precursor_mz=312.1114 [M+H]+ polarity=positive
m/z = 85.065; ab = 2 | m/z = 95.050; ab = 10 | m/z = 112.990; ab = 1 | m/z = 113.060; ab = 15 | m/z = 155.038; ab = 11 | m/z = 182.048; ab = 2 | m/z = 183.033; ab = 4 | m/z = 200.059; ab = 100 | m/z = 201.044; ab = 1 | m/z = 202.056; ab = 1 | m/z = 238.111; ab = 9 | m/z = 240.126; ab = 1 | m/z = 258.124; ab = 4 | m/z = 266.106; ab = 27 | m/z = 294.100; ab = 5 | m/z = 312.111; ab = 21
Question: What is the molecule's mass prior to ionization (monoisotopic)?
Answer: 311.1037
Question: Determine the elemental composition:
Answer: C14H18ClN3O3
Question: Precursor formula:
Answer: C14H19ClN3O3+
Question: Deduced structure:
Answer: CC(C)c1ncc(Cl)c(C(=O)NC(C)(C(=O)O)C2CC2)n1
Question: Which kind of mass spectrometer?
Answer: Bruker timsTOF Pro 2
Question: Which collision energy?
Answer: 20 eV
Question: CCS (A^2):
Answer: 170.0
